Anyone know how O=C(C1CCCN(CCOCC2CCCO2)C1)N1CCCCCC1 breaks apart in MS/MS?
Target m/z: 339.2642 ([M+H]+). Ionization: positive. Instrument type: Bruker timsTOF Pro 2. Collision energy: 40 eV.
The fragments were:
[110.0969,0.48]; [112.1126,0.18]; [138.0918,0.24]; [140.1074,0.16]; [212.1650,1.00]; [237.1967,0.72]; [240.1599,0.31]; [339.2648,0.49]
